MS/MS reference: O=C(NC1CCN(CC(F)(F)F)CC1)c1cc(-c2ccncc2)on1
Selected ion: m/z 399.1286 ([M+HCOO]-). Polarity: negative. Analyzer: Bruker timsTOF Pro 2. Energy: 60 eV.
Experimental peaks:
65.998 14 C3NO-
78.034 8 C5H4N-
103.030 43 C6H3N2-
145.040 100 C8H5N2O-
